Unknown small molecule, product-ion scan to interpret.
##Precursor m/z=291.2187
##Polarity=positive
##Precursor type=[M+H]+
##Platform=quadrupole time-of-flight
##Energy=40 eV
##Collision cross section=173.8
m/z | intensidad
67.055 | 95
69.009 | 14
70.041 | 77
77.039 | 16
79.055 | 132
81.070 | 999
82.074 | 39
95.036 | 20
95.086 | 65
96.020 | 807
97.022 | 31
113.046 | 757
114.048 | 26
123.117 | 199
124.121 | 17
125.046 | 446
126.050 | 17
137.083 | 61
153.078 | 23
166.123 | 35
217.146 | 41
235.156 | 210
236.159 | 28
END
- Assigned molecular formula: C16H26N4O
- Best-matching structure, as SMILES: CC(C)(C)n1cnc(C(=O)N2CCCC23CCCCC3)n1
